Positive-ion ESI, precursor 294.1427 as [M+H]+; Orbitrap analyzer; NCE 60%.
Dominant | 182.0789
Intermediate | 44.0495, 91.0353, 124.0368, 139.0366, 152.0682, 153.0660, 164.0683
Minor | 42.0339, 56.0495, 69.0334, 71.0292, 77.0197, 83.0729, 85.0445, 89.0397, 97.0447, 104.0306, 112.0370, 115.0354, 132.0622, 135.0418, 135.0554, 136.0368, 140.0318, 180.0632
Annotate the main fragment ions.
182.0789 C7H11F3NO+; 164.0683 C7H9F3N+; 152.0682 C6H9F3N+; 139.0366 C5H6F3O+; 91.0353 C4H5F2+
m/z 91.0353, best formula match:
C4H5F2+
What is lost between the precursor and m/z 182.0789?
C5H8N2O
Chemical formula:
C12H18F3N3O2
Functional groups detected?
alcohol; tertiary amine; piperidine; trifluoromethyl
Write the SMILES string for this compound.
OC1(C(F)(F)F)CCCN(Cc2noc(CCC)n2)C1
